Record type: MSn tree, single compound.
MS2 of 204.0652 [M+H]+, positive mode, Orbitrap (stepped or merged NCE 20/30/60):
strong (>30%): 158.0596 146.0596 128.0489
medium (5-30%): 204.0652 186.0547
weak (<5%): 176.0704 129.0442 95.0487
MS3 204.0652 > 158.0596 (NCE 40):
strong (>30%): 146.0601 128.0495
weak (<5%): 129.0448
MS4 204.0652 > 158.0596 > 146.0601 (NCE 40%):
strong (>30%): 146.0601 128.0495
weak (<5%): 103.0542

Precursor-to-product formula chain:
C11H10NO3+ -(CH2O2)-> C10H8NO+ -(C)-> C9H8NO+
Formula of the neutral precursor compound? C11H9NO3
Inferred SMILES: C(C(=O)O)n1ccc2ccccc2c1=O
Any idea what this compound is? 2-(1-OXOISOQUINOLIN-2(1H)-YL)ACETIC ACID
